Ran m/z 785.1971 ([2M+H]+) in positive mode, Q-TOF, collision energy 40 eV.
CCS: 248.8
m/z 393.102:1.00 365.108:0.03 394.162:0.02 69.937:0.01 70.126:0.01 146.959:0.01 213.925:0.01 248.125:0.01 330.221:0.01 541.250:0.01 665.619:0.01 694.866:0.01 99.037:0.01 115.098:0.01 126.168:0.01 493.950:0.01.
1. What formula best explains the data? C20H16N4O3S
2. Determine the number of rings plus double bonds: 15
3. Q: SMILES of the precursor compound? C(C)(SCC(=O)O)c1nc2ccccc2c2nc(=O)c(-c3ccccc3)nn12
